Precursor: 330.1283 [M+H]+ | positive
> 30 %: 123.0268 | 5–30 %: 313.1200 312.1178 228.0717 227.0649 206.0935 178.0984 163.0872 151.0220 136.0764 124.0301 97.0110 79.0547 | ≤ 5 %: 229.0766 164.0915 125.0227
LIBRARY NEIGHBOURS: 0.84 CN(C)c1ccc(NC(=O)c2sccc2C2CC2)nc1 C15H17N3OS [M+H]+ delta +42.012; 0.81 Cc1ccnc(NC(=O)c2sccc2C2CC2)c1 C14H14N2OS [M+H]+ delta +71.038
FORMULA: C17H19N3O2S
NEUTRAL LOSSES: H2O (water) to 312.1178
GROUPS: amide, pyridine, morpholine, thiophene
SMILES: C1CC1c1ccsc1C(=O)Nc1ccc(N2CCOCC2)cn1
INSTRUMENT: Bruker timsTOF Pro 2
COLLISION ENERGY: 40 eV
CCS: 180.8
